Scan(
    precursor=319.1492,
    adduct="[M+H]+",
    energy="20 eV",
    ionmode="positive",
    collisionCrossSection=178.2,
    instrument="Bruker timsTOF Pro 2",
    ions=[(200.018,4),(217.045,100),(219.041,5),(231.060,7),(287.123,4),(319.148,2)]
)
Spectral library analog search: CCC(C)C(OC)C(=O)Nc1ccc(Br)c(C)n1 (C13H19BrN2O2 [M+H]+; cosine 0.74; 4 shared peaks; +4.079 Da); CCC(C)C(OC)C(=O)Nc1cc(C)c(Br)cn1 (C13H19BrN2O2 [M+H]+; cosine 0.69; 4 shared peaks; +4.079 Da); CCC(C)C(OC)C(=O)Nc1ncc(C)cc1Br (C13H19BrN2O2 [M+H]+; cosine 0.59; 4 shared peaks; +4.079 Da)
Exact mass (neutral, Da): 318.1413
Which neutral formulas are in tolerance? C22H19FO (-0.2 ppm), C8H23ClN6O5 (+0.2 ppm), C14H23FN2O3S (+1.8 ppm), C14H18N6O3 (-6.6 ppm); 44 CHNOPSFCl formulas within 10 ppm
Composition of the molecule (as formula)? C14H23FN2O3S
SMILES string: CNS(=O)(=O)c1ccc(NCC(OC)C(C)(C)C)c(F)c1
